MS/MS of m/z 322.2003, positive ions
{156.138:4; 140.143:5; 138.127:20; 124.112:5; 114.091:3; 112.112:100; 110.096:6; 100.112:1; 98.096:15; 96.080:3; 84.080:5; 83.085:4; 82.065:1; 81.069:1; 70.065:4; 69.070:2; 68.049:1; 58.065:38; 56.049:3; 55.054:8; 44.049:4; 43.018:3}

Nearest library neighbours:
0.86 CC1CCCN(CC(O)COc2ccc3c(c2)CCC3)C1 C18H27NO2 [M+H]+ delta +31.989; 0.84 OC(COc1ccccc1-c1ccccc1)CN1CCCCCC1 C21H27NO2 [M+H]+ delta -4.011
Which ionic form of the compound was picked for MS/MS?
[M+H]+
Candidate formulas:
C19H28FNS (+1.2 ppm), C18H27NO4 (-3.1 ppm), C16H26F3NO2 (+4.5 ppm); 7 CHNOPSFCl formulas within 5 ppm
Which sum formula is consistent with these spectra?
C18H27NO4
Formula, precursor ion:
C18H28NO4+
Which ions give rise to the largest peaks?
138.127 C9H16N+; 112.112 C7H14N+; 98.096 C6H12N+; 58.065 C3H8N+; 55.054 C4H7+
Notes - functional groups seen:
ketone; alcohol; methoxy; tertiary amine; benzene ring
Tentative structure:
C1CCCCCN1CC(O)COc1ccc(C(C)=O)cc1OC
Which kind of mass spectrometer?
Orbitrap ID-X
Which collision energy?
60% (normalized)
